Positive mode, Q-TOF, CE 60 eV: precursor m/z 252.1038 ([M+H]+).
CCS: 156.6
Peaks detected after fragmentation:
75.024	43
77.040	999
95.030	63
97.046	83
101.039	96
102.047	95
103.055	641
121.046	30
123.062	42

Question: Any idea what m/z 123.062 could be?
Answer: C8H8F+
Question: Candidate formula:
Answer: C13H14FNO3
Question: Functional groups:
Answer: carboxylic acid, amide, benzene ring, aryl fluoride
Question: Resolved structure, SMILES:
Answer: O=C(O)C1CC1C(=O)NCCc1cccc(F)c1
